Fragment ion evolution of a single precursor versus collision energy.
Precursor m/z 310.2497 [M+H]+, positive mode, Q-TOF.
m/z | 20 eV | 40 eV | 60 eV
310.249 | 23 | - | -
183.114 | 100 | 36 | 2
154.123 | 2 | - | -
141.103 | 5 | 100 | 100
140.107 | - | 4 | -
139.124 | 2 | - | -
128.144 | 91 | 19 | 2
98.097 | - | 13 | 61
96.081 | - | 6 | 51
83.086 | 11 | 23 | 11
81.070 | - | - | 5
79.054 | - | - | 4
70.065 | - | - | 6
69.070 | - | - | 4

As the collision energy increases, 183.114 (C9H15N2O2+) gives way to 141.103 (C7H13N2O+) as the dominant ion.
Which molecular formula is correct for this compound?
C17H31N3O2
Enter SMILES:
CCN(C(=O)NCC1CCCN(C(C)=O)C1)C1CC(C)(C)C1
Compound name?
1-[(1-acetylpiperidin-3-yl)methyl]-3-(3,3-dimethylcyclobutyl)-3-ethylurea
